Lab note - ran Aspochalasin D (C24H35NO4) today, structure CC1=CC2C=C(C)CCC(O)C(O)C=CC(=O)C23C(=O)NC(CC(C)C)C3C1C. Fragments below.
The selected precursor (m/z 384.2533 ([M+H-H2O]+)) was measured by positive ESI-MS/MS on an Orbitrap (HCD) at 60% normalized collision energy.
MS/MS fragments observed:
- above 30% of base peak: 166.0865 138.0912 96.0441 [C5H6NO+]
- 5-30%: 157.1012 105.0697
